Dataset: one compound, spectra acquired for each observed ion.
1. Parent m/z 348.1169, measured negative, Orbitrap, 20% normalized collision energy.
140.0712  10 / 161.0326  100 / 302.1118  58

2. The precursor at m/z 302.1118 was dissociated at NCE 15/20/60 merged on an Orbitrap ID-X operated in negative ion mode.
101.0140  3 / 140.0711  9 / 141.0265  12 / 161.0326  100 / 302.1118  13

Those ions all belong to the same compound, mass 303.1187 from 348.1169 as [M+HCOO]-; 303.1191 from 302.1118 as [M-H]-.
Q: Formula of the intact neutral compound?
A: C13H16F3N3O2
Q: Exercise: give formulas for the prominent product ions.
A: from the [M+HCOO]- precursor, 302.1118 C13H15F3N3O2-; 161.0326 C6H4F3N2-; 140.0712 C7H10NO2-
Q: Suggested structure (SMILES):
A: O=C(Nc1ccc(C(F)(F)F)nc1)NC1(CO)CCCC1
